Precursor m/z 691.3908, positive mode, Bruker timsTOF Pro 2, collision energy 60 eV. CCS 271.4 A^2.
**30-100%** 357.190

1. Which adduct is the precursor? [2M+Na]+
2. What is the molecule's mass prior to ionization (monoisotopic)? 334.2005
3. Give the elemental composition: C17H26N4O3
4. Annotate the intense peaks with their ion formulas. 357.190 C17H26N4NaO3+
